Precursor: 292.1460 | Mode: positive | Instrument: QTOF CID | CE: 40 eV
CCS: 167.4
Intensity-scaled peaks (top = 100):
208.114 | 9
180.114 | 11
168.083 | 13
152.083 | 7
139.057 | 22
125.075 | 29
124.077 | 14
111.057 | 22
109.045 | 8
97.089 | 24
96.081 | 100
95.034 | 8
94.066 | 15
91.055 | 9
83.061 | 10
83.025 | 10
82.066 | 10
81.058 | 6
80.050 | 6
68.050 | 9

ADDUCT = [M+H]+
FRAGMENTS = 139.057 C8H8FO+, 97.089 C6H11N+, 96.081 C6H10N+
DIAGNOSTIC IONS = 109.045 = fluorobenzyl
FORMULA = C15H18FN3O2
SMILES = Cc1noc(C2CCN(CCOc3ccccc3F)C2)n1
NAME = 5-{1-[2-(2-fluorophenoxy)ethyl]pyrrolidin-3-yl}-3-methyl-1,2,4-oxadiazole
